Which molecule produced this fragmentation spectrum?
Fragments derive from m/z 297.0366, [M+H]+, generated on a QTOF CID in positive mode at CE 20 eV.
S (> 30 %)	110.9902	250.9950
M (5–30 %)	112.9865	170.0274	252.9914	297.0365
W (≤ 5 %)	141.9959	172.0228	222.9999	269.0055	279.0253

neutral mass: 296.0289
neutral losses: H2O (water) to 279.0253; C2H4 (ethylene) to 269.0055; C2H6O (ethanol) to 250.9950
formula: C12H12N2O3S2
rdbe: 8
groups: ester, amide, thiophene, thiazole
smiles: CCOC(=O)c1csc(CNC(=O)c2ccsc2)n1
